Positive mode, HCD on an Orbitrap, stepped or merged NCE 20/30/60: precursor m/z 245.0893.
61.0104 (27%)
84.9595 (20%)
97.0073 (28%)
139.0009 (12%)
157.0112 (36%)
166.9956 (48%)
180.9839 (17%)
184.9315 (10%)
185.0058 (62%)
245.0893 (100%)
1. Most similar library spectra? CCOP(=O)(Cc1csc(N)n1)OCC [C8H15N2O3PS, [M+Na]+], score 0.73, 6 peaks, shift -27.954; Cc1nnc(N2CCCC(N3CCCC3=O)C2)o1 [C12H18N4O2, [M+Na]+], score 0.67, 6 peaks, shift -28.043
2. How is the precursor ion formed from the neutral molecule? [M+Na]+
3. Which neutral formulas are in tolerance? C9H16F2N2S (-0.7 ppm), C11H14N2O3 (-1.6 ppm), C6H15ClN6O (+2.2 ppm)
4. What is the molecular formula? C11H14N2O3
5. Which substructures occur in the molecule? carboxylic acid, urea, benzene ring
6. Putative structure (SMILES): CC(C)NC(=O)Nc1cccc(C(=O)O)c1
